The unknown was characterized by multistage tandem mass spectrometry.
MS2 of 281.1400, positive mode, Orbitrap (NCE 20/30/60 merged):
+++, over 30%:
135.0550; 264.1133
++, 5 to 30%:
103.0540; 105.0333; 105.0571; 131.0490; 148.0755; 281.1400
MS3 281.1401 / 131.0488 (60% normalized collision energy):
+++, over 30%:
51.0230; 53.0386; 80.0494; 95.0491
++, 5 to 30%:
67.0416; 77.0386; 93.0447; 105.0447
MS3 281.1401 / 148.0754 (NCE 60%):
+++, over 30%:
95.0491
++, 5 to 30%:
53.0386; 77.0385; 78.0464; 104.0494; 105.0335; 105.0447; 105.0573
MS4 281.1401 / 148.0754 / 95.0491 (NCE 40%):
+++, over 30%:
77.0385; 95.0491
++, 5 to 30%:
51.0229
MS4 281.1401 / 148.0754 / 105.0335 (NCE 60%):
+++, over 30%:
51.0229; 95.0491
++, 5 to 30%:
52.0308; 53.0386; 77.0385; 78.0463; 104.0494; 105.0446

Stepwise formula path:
C16H17N4O+, minus C7H10N4 gives C9H7O+
C16H17N4O+, minus C7H7N3 gives C9H10NO+, minus C3H3N gives C6H7O+
C16H17N4O+, minus C7H7N3 gives C9H10NO+, minus C2H5N gives C7H5O+
ADDUCT: [M+H]+
FORMULA: C16H16N4O
CLASS: Pyrrolopyridines
SMILES: CC(N)c1ccc(C(=O)Nc2ccnc3[nH]ccc23)cc1
